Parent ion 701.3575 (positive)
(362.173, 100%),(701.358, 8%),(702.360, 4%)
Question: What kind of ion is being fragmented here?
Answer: [2M+Na]+
Question: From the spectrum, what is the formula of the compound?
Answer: C21H25NO3
Question: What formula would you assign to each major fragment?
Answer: 362.173 C21H25NNaO3+
Question: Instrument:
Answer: Bruker timsTOF Pro 2
Question: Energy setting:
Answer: 20 eV
Question: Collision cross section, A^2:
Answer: 263.9
